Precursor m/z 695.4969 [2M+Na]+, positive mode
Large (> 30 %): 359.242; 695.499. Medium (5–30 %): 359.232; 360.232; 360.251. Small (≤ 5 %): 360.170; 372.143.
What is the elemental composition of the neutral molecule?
C18H32N4O2
What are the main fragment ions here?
359.242 C18H32N4NaO2+
MS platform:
Bruker timsTOF Pro 2
Which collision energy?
20 eV
CCS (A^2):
270.3
